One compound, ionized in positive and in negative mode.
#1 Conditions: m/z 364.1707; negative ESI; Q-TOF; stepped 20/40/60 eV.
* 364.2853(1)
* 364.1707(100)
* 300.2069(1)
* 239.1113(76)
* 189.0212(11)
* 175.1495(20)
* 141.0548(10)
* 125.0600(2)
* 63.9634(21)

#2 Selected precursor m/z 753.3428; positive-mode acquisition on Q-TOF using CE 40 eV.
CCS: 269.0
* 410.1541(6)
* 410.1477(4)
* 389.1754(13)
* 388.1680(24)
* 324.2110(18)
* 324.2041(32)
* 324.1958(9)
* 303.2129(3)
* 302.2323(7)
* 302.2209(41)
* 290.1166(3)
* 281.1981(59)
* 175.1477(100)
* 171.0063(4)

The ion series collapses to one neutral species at 365.1780 from 364.1707 as [M-H]-, 365.1768 from 753.3428 as [2M+Na]+.
formula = C18H27N3O3S
fragments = from the [M-H]- precursor, 239.1113 C13H19O2S-, 189.0212 C5H7N3O3S-, 175.1495 C13H19-, 63.9634 O2S-
name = 5-[(4-tert-butyl-2,6-dimethylphenyl)methanesulfonyl]-4-propyl-4H-1,2,4-triazol-3-ol
smiles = CCCn1c(O)nnc1S(=O)(=O)Cc1c(C)cc(C(C)(C)C)cc1C
